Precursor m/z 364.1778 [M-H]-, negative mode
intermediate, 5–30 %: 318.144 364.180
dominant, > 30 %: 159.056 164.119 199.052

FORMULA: C20H23N5O2
SMILES: Cc1cc(C2CCCN(C(=O)Cn3cc(C(N)=O)c4ccccc43)C2)n[nH]1
INSTRUMENT: Orbitrap ID-X
COLLISION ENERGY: 30% (normalized)
